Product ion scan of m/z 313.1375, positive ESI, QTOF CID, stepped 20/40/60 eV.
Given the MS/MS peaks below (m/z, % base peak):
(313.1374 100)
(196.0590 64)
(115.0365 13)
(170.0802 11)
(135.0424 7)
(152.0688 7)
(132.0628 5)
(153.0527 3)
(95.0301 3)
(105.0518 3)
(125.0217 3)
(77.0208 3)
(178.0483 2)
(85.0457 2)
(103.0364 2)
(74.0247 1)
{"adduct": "[M+H]+", "formula": "C12H19F3N2O4", "rdbe": "3", "smiles": "O=C(NCC1COCCO1)N1CCC(O)(C(F)(F)F)CC1"}
